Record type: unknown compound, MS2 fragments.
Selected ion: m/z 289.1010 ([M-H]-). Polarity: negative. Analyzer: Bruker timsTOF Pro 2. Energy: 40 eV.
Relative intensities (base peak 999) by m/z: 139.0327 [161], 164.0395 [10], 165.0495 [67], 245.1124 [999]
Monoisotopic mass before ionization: 290.1089
Precursor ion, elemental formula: C15H17N2O2S-
Assigned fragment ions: 245.1124 C14H17N2S-, 165.0495 C8H9N2S-, 139.0327 C6H7N2S-
The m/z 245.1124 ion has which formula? C14H17N2S-
Neutral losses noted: CO2 (carbon dioxide) to 245.1124
State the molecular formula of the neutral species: C15H18N2O2S
What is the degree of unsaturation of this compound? 8
Which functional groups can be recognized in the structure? carboxylic acid; tertiary amine; pyrrolidine; thiazole
Assigned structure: OC(=O)c1csc(CN2CC3C4C=CC(CC4)C3C2)n1
